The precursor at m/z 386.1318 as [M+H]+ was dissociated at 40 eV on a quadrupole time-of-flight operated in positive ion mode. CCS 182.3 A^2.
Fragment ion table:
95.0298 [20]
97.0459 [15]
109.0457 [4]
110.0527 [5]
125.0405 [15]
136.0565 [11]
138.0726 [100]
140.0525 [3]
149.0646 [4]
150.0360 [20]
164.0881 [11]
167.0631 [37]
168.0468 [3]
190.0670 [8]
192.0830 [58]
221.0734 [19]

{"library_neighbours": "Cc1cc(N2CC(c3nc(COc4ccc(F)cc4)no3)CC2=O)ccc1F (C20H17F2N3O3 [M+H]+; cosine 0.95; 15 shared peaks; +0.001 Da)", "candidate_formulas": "C13H23ClF2N5O2P (-0.2 ppm), C23H19N3OS (-0.9 ppm), C20H17F2N3O3 (+1.9 ppm), C13H25F5NO2PS (-4.8 ppm), C12H25ClN5O5P (-9.5 ppm); 124 CHNOPSFCl formulas within 10 ppm", "formula": "C20H17F2N3O3", "smiles": "Cc1cc(N2CC(c3nc(COc4cccc(F)c4)no3)CC2=O)ccc1F"}
